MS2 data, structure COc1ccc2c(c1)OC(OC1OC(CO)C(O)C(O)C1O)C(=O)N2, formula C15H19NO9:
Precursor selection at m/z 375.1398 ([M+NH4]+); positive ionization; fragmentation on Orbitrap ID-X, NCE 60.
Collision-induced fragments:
<5%: 85.0285 [C4H5O2+] | 5-30%: 122.0602 [C7H8NO+] 135.0317 [C7H5NO2+] 95.0492 [C6H7O+] | >30%: 150.0552 [C8H8NO2+] 178.0503 [C9H8NO3+]
